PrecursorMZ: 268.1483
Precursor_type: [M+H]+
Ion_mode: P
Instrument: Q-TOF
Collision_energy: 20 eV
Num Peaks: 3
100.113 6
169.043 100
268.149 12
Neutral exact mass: 267.1405. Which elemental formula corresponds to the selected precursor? C13H22N3OS+. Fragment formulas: 169.043 C7H9N2OS+, 100.113 C6H14N+. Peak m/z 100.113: C6H14N+. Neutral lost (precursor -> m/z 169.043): C6H13N. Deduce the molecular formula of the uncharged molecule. C13H21N3OS. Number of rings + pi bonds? 5. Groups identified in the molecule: urea, thiazole. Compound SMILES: C=C(C)CN(CC)C(=O)Nc1sc(CC)nc1C.
